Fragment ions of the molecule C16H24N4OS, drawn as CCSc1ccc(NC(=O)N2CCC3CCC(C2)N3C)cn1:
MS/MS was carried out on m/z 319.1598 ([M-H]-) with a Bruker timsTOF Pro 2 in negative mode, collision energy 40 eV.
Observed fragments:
low (≤ 5 %): 289.110, 220.055, 193.030, 191.065, 189.050, 177.049
mid (5–30 %): 319.159, 275.095, 218.074, 163.033, 135.001, 124.009
high (> 30 %): 290.121, 246.107, 232.091, 150.997
CCS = 183.8
